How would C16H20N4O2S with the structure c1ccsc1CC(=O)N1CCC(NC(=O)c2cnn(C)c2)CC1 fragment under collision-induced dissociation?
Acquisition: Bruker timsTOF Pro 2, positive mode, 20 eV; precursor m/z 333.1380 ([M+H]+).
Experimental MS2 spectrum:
109.040 : 100 (C5H5N2O+), 125.005 : 2 (C6H5OS+), 207.096 : 7 (C11H15N2S+),
208.080 : 3 (C11H14NOS+), 209.140 : 10 (C10H17N4O+), 333.138 : 24 (C16H21N4O2S+)
CCS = 178.7
